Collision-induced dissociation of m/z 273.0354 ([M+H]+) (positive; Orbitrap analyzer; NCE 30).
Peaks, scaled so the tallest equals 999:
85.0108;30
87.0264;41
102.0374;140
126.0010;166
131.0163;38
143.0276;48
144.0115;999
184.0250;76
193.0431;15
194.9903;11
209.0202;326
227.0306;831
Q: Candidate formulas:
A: C9H8N2O8 (+0.2 ppm), C10H12N2O3S2 (-3.0 ppm), C8H6F2N6OS (-3.9 ppm), C10H4N6O4 (-4.7 ppm); 24 CHNOPSFCl formulas within 5 ppm
Q: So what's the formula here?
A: C10H12N2O3S2
Q: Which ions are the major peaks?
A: 227.0306 C9H11N2OS2+; 209.0202 C9H9N2S2+; 144.0115 C5H6NO2S+; 143.0276 C5H7N2OS+; 131.0163 C5H7O2S+; 126.0010 C5H4NOS+; 102.0374 C4H8NS+; 87.0264 C4H7S+
Q: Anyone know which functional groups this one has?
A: carboxylic acid; amide; thioether; thiazole
Q: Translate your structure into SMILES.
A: c1(C(=O)NC2(C(=O)O)CCSC2)csc(C)n1
Q: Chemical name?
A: 3-(2-Methylthiazole-4-carboxamido)tetrahydrothiophene-3-carboxylic acid
